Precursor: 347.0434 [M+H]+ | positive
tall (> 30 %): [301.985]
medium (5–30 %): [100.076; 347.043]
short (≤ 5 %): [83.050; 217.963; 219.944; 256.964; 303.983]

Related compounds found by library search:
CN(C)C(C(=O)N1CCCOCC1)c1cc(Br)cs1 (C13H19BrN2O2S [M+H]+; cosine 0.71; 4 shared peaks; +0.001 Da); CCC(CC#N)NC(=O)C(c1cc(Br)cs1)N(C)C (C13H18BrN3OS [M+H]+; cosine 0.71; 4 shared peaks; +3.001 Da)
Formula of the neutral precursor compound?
C13H19BrN2O2S
Annotate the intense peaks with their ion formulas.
301.985 C11H13BrNO2S+; 219.944 C6H7BrNOS+; 217.963 C7H9BrNS+; 100.076 C5H10NO+
Tentative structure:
CN(C)C(C(=O)NCC1CCCO1)c1cc(Br)cs1
Instrument:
Bruker timsTOF Pro 2
Energy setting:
20 eV
CCS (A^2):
171.0
